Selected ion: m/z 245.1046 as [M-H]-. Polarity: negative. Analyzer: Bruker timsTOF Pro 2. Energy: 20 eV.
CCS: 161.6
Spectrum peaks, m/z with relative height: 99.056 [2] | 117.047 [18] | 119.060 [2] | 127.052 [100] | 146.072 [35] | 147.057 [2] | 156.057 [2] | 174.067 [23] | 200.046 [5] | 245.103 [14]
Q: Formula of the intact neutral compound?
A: C12H14N4O2
Q: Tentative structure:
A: CCNC(=O)CNC(=O)c1ccc(C#N)c(C)n1
